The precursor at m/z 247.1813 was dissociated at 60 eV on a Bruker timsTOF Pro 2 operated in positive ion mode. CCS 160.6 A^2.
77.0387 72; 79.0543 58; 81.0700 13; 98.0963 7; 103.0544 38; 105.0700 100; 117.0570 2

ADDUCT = [M+H]+
NEUTRAL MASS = 246.1732
FORMULA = C15H22N2O
PRECURSOR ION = C15H23N2O+
FRAGMENTS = 105.0700 C8H9+, 103.0544 C8H7+, 98.0963 C6H12N+, 81.0700 C6H9+, 79.0543 C6H7+, 77.0387 C6H5+
GROUPS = amide, primary amine, benzene ring
SMILES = CC(C(=O)NC1CCCCC1N)c1ccccc1
